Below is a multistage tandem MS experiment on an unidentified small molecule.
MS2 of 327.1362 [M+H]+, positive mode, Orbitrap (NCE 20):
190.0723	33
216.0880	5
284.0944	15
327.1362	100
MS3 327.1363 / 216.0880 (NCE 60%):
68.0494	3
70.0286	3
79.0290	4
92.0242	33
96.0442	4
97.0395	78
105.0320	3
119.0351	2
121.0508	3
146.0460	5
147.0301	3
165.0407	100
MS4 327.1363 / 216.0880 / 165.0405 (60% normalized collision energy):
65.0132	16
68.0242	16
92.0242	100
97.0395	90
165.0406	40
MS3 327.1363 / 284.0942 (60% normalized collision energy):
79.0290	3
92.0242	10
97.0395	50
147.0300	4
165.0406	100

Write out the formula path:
C16H16FN6O+, minus C6H6FN gives C10H10N5O+
C16H16FN6O+, minus C2H5N gives C14H11FN5O+
Molecular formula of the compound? C16H15FN6O. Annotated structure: O=C(c1nc2ncccn2n1)N1CCN(c2ccc(F)cc2)CC1.
